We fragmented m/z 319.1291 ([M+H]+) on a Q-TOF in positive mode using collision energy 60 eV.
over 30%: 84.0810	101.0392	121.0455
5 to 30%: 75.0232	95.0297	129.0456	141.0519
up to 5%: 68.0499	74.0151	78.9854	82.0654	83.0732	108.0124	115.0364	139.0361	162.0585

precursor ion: C14H21F2N2O2S+
fragments: 141.0519 C8H7F2+, 115.0364 C6H5F2+, 95.0297 C6H4F+, 84.0810 C5H10N+, 75.0232 C6H3+
formula: C14H20F2N2O2S
smiles: CC(NCC1CCCN1S(C)(=O)=O)c1cc(F)cc(F)c1
